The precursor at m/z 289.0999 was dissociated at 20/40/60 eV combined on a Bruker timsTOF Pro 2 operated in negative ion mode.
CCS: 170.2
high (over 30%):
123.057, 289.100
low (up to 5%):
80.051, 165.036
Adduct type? [M-H]-
Candidate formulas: C15H15FN2O3 (+1.7 ppm), C12H20Cl2N4 (+2.3 ppm), C13H12F2N6 (-6.8 ppm), C8H12F2N8O2 (+7.1 ppm); 41 CHNOPSFCl formulas within 10 ppm
Best-fit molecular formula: C15H15FN2O3
Canonical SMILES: Cn1cccc1C(=O)NC(CC(=O)O)c1ccc(F)cc1
What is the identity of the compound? 3-(4-fluorophenyl)-3-[(1-methyl-1H-pyrrol-2-yl)formamido]propanoic acid
